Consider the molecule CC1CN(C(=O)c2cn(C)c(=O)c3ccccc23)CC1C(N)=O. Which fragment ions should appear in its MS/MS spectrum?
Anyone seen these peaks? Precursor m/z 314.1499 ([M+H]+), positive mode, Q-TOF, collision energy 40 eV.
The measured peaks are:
186.0555 <100> (C11H8NO2+)
158.0608 <13> (C10H8NO+)
131.0499 <7>
89.0395 <5>
CCS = 173.7
